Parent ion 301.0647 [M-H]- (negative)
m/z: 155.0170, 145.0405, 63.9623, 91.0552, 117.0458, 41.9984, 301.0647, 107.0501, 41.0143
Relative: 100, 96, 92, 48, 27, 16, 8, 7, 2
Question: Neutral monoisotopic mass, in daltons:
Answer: 302.0725
Question: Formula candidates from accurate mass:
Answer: C14H16ClFO4 (-0.5 ppm), C15H14N2O3S (-1.8 ppm), C12H12F2N2O5 (+1.8 ppm), C17H15ClO3 (+3.3 ppm), C11H17ClF2O5 (-4.2 ppm); 31 CHNOPSFCl formulas within 5 ppm
Question: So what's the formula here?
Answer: C15H14N2O3S
Question: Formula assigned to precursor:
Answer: C15H13N2O3S-
Question: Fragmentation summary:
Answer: 155.0170 C7H7O2S-; 145.0405 C8H5N2O-; 63.9623 O2S-
Question: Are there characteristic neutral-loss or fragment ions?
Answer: 41.9984 = cyanate
Question: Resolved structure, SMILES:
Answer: Cc1ccc(S(=O)(=O)N2C(=O)CNc3ccccc32)cc1
Question: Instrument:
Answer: Orbitrap ID-X, MSn scans merged into one pseudo-MS2
Question: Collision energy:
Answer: stepped or merged NCE 15/20/40/60
